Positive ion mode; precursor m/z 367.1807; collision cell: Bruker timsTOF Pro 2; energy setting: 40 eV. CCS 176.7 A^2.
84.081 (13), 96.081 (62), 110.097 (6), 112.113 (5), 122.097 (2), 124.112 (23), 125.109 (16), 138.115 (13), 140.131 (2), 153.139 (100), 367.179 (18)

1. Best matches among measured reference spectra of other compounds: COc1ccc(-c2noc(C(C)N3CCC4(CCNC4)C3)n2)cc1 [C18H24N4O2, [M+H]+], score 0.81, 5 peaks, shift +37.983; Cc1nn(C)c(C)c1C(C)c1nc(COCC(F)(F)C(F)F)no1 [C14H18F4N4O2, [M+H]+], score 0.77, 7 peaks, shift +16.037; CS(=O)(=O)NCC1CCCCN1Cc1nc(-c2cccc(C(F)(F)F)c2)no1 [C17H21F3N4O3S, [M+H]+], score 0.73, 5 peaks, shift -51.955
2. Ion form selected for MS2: [M+H]+
3. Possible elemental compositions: C14H27FN4O4S (-0.8 ppm), C12H21F3N8O2 (-1.5 ppm), C17H26N4O3S (+2.4 ppm), C13H22N10OS (+9.7 ppm); 61 CHNOPSFCl formulas within 10 ppm
4. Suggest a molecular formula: C17H26N4O3S
5. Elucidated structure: CC1CN2CCCC2CN1CC(=O)NCc1ccc(S(N)(=O)=O)cc1
